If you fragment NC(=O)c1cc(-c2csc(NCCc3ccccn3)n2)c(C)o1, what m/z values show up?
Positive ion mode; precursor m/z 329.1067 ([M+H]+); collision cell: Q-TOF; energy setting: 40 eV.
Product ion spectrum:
strong (>30%): 106.0655
medium (5-30%): 236.0493 193.0439 78.0337 181.0438 191.0272
weak (<5%): 224.0501 179.0280
CCS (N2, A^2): 173.0
